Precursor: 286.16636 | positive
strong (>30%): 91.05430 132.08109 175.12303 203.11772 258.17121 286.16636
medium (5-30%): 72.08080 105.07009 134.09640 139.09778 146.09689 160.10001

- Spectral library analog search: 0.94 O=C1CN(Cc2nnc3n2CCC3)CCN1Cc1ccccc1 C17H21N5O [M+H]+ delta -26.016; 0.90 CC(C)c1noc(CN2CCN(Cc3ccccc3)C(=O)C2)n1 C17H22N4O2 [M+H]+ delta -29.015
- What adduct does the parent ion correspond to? [M+H]+
- Exact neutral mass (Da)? 285.1590
- Assigned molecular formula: C15H19N5O
- Main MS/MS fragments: 258.17121 C14H20N5+; 203.11772 C12H15N2O+; 175.12303 C11H15N2+; 132.08109 C9H10N+; 91.05430 C7H7+
- What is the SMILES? C(c1ncnn1C)N1CCN(Cc2ccccc2)C(=O)C1
- Which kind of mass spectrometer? Orbitrap ID-X
- Collision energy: merged NCE 20/30/60
